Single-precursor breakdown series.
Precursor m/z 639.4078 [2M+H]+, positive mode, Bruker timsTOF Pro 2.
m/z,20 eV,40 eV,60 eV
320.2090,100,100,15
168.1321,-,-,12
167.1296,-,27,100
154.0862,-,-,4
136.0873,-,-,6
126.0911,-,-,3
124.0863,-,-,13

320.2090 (C16H26N5O2+) rules the low-energy spectrum, and 167.1296 (C8H15N4+) rules the high-energy one.
Assign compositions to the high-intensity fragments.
320.2090 C16H26N5O2+, 167.1296 C8H15N4+, 124.0863 C6H10N3+
What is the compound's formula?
C16H25N5O2
Structure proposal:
CN(Cc1nnc(C2CC2)n1C)C(=O)C12CNCC1CCOC2
